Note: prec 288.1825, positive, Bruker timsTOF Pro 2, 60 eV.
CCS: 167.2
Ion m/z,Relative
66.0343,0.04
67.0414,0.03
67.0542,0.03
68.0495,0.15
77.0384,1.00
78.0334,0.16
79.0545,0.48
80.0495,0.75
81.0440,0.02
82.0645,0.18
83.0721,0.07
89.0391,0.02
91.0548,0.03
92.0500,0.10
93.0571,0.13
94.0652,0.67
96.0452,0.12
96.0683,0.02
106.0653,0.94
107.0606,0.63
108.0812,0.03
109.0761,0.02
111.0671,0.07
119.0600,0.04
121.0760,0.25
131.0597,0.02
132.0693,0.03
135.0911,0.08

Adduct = [M+H]+
Neutral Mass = 287.1746
Formula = C15H21N5O
Fragments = 107.0606 C6H7N2+; 106.0653 C7H8N+; 94.0652 C6H8N+; 80.0495 C5H6N+; 77.0384 C6H5+
Smiles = COC1CN(Cc2ccncc2C)CC1c1cn(C)nn1
